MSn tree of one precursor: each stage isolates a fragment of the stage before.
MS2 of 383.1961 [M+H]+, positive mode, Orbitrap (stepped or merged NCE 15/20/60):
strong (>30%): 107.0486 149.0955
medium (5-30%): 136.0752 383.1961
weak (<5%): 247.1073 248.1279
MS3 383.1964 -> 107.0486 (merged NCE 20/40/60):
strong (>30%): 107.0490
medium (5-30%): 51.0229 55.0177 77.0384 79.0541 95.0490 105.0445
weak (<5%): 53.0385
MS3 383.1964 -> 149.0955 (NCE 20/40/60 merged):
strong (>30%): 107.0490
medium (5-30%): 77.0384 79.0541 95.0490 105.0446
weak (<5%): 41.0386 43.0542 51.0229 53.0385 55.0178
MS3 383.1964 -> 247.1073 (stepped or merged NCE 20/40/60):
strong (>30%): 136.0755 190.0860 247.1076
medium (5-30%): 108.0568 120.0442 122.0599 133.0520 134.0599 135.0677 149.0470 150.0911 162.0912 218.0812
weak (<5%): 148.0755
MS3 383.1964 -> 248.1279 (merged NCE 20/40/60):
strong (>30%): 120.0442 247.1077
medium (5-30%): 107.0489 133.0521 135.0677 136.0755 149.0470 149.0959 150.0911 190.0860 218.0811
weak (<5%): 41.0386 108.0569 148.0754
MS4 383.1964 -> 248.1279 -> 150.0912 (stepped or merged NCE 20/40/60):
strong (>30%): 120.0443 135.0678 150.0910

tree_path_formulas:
C22H27N2O4+ -(C15H20N2O3)-> C7H7O+
C22H27N2O4+ -(C12H14N2O3)-> C10H13O+
C22H27N2O4+ -(C9H12O)-> C13H15N2O3+
C22H27N2O4+ -(C8H9NO)-> C14H18NO3+ -(C5H6O2)-> C9H12NO+
FORMULA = C22H26N2O4
SMILES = O=C1CC(C(=O)NCc2ccc(OCCC)cc2)CN1c1ccc(OC)cc1
